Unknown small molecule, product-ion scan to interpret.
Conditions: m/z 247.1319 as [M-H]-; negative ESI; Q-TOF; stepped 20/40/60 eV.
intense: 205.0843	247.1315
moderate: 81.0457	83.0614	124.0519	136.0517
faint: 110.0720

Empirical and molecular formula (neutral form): C11H16N6O
Compound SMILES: Cc1cc(C(=O)NCc2ncnn2C(C)C)[nH]n1
